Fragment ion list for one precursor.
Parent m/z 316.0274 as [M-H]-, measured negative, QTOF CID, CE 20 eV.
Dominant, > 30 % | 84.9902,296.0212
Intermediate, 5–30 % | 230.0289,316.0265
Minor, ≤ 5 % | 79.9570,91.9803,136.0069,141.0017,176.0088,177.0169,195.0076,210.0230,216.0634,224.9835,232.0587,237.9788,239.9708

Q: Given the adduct [M-H]-, what is the neutral mass? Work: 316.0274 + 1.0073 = 317.0347 Da.
Q: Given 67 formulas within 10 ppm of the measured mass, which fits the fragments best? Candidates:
C8H14ClF2N5S2 -0.1 ppm, 95%
C10H11F4NO4S +0.6 ppm, 100%
C9H9F5N3O2P -1.8 ppm, 94%
C13H10F3NO3S +4.2 ppm, 100%
C7H13ClFN5O4S -4.4 ppm, 97%
Explained-intensity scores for C10H11F4NO4S and C13H10F3NO3S are indistinguishable; the molecular formula is C10H11F4NO4S (+0.6 ppm, RDBE 4).
Given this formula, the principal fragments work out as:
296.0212 C10H9F3NO4S-, loss of hydrogen fluoride (FH)
237.9788 C7H3F3NO3S-, loss of C3H7FO
230.0289 C9H9FNO3S-, loss of CHF3O
136.0069 C3H6NO3S-, loss of C7H4F4O
91.9803 CH2NO2S-, loss of C9H8F4O2
84.9902 CF3O-, loss of C9H10FNO3S
79.9570 O3S-, loss of C10H10F4NO
Substructure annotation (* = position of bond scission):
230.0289 *c1cccc(F)c1S(=O)(=O)NCC(C)O
136.0069 *S(=O)(=O)NCC(C)O
91.9803 *CNS(*)(=O)=O
84.9902 *OC(F)(F)F
Record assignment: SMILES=CC(O)CNS(=O)(=O)c1c(F)cccc1OC(F)(F)F; formula=C10H11F4NO4S
